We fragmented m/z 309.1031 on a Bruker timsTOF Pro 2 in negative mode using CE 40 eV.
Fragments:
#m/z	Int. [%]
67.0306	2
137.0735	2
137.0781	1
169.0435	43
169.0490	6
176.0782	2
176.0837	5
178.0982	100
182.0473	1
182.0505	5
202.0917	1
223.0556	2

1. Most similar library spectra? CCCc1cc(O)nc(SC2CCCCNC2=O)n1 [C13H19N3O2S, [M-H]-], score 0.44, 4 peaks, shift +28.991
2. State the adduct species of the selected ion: [M-H]-
3. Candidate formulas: C13H15F5N2O (-0.3 ppm), C13H18N4O3S (+1.3 ppm), C11H15FN8S (-6.7 ppm); 46 CHNOPSFCl formulas within 10 ppm
4. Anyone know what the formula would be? C13H18N4O3S
5. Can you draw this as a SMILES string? CCCc1cc(O)nc(SC(C)C(=O)N2CCNC2=O)n1
